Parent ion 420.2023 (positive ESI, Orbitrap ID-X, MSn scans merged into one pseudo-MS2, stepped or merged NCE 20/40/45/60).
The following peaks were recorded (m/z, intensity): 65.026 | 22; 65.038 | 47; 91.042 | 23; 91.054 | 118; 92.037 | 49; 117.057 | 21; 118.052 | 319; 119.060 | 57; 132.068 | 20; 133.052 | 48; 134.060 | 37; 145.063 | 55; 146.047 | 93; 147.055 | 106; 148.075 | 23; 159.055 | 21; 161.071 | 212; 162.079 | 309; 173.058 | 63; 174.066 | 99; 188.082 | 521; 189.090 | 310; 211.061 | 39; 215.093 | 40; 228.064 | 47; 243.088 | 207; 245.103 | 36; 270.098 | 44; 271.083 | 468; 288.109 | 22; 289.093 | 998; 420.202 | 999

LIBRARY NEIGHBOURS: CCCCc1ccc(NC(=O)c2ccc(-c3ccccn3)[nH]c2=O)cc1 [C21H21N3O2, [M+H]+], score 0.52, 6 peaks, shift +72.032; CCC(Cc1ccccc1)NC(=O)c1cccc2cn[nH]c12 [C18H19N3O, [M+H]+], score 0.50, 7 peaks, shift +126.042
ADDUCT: [M+H]+
NEUTRAL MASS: 419.1957
CANDIDATE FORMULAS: C23H25N5O3 (-1.7 ppm), C12H30FN7O6S (-2.9 ppm), C17H30ClF4N3O2 (-3.0 ppm), C13H26ClF4N9 (+3.4 ppm), C18H34ClF3NO2P (-4.2 ppm); 54 CHNOPSFCl formulas within 5 ppm
FORMULA: C23H25N5O3
PRECURSOR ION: C23H26N5O3+
RDBE: 14
GROUPS: amide, methoxy, aniline nitrogen, benzene ring
SMILES: COc1ccc(N2CCn3c2nnc(C(=O)NC(C)CCc2ccccc2)c3=O)cc1
